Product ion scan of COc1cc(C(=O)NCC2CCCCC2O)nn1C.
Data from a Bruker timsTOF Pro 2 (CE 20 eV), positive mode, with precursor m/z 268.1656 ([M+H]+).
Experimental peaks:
95.0864 / 7 <C7H11+>, 139.0510 / 100 <C6H7N2O2+>, 156.0775 / 41 <C6H10N3O2+>, 168.0775 / 20 <C7H10N3O2+>,
250.1559 / 64 <C13H20N3O2+>, 268.1664 / 12 <C13H22N3O3+>
